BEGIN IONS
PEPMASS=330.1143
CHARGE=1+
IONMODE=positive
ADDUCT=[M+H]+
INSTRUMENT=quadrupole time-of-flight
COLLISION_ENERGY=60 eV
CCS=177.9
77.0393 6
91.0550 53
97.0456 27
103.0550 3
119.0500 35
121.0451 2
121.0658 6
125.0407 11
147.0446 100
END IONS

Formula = C18H16FNO4
Smiles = O=C(O)CC(NC(=O)c1ccc2c(c1)CCO2)c1ccc(F)cc1
Name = 3-[(2,3-dihydro-1-benzofuran-5-yl)formamido]-3-(4-fluorophenyl)propanoic acid
